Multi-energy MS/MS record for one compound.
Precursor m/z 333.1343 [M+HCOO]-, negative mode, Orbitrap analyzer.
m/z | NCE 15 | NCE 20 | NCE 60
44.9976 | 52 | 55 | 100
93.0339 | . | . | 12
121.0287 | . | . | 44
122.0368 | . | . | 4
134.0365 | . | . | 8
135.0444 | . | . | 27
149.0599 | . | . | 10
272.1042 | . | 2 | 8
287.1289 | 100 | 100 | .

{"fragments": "287.1289 C17H19O4-; 149.0599 C9H9O2-; 135.0444 C8H7O2-; 121.0287 C7H5O2-; 93.0339 C6H5O-", "formula": "C17H20O4", "name": "(R)-3-(3-(3,4-DIMETHOXYPHENYL)-1-HYDROXYPROPYL)PHENOL", "smiles": "COc1ccc(CCC(O)c2cccc(O)c2)cc1OC"}
